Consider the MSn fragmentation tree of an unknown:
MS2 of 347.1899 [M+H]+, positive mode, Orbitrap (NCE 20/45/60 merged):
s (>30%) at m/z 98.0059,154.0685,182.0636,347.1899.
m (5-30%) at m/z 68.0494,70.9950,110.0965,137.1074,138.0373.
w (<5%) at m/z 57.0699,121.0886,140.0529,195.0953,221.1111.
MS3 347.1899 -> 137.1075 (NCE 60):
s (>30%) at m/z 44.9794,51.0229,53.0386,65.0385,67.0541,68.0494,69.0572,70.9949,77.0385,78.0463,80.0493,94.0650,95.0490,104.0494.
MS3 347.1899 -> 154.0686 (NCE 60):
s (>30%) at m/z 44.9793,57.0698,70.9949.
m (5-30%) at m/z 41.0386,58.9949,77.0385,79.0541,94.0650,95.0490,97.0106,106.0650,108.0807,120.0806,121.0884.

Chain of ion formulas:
C18H27N4OS+ -(C10H14N2OS)-> C8H13N2+
C18H27N4OS+ -(C10H15N3O)-> C8H12NS+
Anyone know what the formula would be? C18H26N4OS. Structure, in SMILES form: C(C)(C)(C)c1nc(C)c(C(=O)N(C)Cc2cnc(C(C)C)nc2)s1.
